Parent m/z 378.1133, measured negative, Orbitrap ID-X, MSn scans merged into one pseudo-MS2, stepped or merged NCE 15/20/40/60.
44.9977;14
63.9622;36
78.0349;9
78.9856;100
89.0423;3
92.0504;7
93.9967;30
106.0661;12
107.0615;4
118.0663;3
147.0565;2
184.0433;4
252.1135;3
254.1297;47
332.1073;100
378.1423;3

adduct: [M+HCOO]-
candidate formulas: C16H19N3O3S (+1.2 ppm), C11H20ClN7OS (+3.7 ppm), C17H12FN7 (+3.8 ppm); 34 CHNOPSFCl formulas within 5 ppm
formula: C16H19N3O3S
precursor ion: C17H20N3O5S-
fragments: 332.1073 C16H18N3O3S-; 254.1297 C15H16N3O-; 78.9856 CH3O2S-
smiles: Cc1ccc(N(CC(=O)NCc2ccncc2)S(C)(=O)=O)cc1
